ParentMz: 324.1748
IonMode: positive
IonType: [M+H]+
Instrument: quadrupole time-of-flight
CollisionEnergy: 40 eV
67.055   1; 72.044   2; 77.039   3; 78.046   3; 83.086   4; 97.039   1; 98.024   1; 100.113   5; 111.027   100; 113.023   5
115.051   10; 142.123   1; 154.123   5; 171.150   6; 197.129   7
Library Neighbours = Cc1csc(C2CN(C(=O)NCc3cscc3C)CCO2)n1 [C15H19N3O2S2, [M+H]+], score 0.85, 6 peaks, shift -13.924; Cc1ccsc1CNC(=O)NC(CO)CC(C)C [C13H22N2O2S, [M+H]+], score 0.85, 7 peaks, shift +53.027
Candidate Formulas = C16H25N3O2S (+2.4 ppm), C18H26ClNO2 (+7.2 ppm), C16H22FN3O3 (+9.3 ppm); 28 CHNOPSFCl formulas within 10 ppm
Formula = C16H25N3O2S
Precursor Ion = C16H26N3O2S+
Fragments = 197.129 C10H17N2O2+, 171.150 C9H19N2O+, 154.123 C9H16NO+, 115.051 C4H7N2O2+, 111.027 C6H7S+, 100.113 C6H14N+, 83.086 C6H11+
Smiles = Cc1ccc(CNC(=O)NCCC(=O)NC2CCCCC2)s1
